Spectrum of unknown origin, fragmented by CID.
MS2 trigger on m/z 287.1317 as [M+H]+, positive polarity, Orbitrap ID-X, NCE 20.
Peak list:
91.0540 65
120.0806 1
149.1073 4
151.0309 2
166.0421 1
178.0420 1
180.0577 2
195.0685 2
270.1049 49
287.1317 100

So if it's [M+H]+, the molecule itself is 287.1317 - 1.0073 = 286.1244 Da.
Formula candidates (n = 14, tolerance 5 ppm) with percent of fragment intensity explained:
C13H20FN2O2P -0.8 ppm, 100%
C12H16F2N4O2 +1.0 ppm, 100%
C17H19ClN2 +2.6 ppm, 100%
Coverage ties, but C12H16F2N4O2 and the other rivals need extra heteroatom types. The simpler C17H19ClN2 is right (+2.6 ppm; RDBE 9).
Product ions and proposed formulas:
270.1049 C17H17ClN+, loss of ammonia (H3N)
149.1073 C9H13N2+, loss of C8H7Cl
91.0540 C7H7+, loss of C10H13ClN2; benzyl/tropylium
Structural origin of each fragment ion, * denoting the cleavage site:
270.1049 *C1CN(Cc2ccccc2)CC1c1ccc(Cl)cc1
149.1073 *C(N)CN(*)Cc1ccccc1
91.0540 *Cc1ccccc1
Best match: c1cc(C2CN(Cc3ccccc3)CC2N)ccc1Cl [C17H19ClN2]
